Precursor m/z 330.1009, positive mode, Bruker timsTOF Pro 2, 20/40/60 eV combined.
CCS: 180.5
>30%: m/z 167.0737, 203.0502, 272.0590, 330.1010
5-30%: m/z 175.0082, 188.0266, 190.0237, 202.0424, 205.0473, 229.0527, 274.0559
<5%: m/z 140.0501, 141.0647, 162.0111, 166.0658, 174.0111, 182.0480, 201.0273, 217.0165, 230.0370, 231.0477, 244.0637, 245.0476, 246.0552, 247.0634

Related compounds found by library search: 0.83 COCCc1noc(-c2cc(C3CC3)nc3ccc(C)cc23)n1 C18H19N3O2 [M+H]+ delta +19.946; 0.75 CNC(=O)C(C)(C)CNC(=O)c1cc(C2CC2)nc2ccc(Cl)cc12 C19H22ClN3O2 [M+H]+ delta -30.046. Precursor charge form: [M+H]+. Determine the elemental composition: C17H16ClN3O2. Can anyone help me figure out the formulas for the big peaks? 272.0590 C14H11ClN3O+, 202.0424 C12H9ClN+, 167.0737 C12H9N+. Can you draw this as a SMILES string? COCCc1noc(-c2cc(C3CC3)nc3ccc(Cl)cc23)n1.
